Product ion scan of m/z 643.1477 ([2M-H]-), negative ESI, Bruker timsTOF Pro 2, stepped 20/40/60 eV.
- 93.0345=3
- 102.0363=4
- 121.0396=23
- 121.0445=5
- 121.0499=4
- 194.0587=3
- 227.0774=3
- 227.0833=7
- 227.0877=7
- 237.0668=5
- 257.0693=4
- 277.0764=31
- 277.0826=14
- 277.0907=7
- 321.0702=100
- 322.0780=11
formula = C15H12F2N2O4
fragments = 237.0668 C14H9N2O2-; 121.0445 C8H6F-; 121.0396 C6H5N2O-
rdbe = 10
smiles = O=C(NCc1ccccc1OC(F)F)c1ccc(C(=O)O)nc1
